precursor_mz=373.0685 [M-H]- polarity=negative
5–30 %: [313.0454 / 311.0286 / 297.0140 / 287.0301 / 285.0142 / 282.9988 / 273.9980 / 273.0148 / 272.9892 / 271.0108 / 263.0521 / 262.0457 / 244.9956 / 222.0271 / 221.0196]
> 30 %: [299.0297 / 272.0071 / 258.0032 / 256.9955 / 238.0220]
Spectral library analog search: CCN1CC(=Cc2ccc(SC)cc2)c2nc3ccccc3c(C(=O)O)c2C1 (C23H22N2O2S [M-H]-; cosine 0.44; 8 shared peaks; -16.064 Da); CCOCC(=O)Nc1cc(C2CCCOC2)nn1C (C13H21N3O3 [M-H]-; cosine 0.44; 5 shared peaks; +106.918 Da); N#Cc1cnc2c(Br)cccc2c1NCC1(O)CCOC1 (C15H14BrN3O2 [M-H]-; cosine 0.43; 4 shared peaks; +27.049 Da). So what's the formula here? C15H14ClF3N4O2. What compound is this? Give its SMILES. Cc1[nH]c2c(N3CCOC(CO)C3)c(C#N)c(C(F)(F)F)nc2c1Cl. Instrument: Orbitrap ID-X. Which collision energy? NCE 60.
